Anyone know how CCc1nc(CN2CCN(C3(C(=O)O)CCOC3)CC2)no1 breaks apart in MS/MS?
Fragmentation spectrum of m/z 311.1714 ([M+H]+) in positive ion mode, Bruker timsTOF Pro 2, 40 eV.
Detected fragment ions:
70.0643;2 = C4H8N+,83.0603;6 = C4H7N2+,97.0762;6 = C5H9N2+,98.0842;100 = C5H10N2+,167.1190;3 = C9H15N2O+,213.1249;9 = C10H17N2O3+
CCS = 173.4
